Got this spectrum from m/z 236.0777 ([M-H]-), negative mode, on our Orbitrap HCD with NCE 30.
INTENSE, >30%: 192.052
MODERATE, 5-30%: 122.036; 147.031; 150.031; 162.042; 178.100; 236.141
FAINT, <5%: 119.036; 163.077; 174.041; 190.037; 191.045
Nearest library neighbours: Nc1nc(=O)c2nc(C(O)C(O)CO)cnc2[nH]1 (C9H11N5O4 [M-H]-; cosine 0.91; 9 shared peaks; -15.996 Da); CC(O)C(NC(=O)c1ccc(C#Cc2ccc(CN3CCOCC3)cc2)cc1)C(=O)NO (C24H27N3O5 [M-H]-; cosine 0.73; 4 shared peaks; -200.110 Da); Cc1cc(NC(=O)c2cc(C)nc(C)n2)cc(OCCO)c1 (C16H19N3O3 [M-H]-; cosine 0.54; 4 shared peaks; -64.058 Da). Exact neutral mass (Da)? 237.0862. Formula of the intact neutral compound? C9H11N5O3. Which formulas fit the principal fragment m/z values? 192.052 C7H6N5O2-, 191.045 C7H5N5O2-, 190.037 C7H4N5O2-, 162.042 C6H4N5O-, 147.031 C6H3N4O-. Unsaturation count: 7. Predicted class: Pterins and derivatives. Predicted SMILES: CC(O)C(O)c1cnc2[nH]c(N)nc(=O)c2n1.
